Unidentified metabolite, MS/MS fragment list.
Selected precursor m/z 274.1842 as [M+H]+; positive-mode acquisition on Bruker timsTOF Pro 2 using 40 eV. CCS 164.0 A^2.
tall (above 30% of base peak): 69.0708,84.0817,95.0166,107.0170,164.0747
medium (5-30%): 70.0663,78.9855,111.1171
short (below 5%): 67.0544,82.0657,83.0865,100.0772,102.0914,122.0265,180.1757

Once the [M+H]+ adduct is accounted for, M = 274.1842 - 1.0073 = 273.1769 Da.
10 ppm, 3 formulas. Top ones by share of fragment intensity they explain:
C12H21F2N5 +1.5 ppm, 94%
C14H27NO2S +2.5 ppm, 100%
C9H22F3N5O -2.6 ppm, 0%
C14H27NO2S explains m/z 78.9855 as CH3O2S+, a fragment for which C12H21F2N5 has no subformula.
Fragment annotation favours C14H27NO2S, with a +2.5 ppm error and RDBE of 2.
Diagnostic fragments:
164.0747 C6H14NO2S+, loss of C8H14
111.1171 C8H15+, loss of C6H13NO2S
107.0170 C3H7O2S+, loss of C11H21N
95.0166 C2H7O2S+, loss of C12H21N
84.0817 C5H10N+, loss of C9H18O2S
82.0657 C5H8N+, loss of C9H20O2S
78.9855 CH3O2S+, loss of C13H25N
70.0663 C4H8N+, loss of C10H20O2S
69.0708 C5H9+, loss of C9H19NO2S
Fragment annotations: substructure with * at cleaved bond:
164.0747 *N(CCS(C)(=O)=O)C1CC1
111.1171 *C1CCC(CC)CC1
107.0170 *CCS(C)(=O)=O
95.0166 *CS(C)(=O)=O
Final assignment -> N-cyclopropyl-4-ethyl-N-(2-methanesulfonylethyl)cyclohexan-1-amine, C14H27NO2S, CCC1CCC(N(CCS(C)(=O)=O)C2CC2)CC1
Positional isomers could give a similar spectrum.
